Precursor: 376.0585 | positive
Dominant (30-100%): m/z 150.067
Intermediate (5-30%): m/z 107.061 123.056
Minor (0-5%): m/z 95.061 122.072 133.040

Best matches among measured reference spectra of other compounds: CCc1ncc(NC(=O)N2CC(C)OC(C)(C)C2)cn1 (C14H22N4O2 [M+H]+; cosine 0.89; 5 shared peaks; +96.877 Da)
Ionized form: [M+H]+
Molecular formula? C14H12F3N3O4S
What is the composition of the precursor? C14H13F3N3O4S+
Interpreted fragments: 123.056 C6H7N2O+
Write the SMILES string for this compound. O=c1[nH]cnc2c1CCN(S(=O)(=O)c1cccc(OC(F)(F)F)c1)C2
Which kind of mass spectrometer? Bruker timsTOF Pro 2
CE: 40 eV
Collision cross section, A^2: 182.0
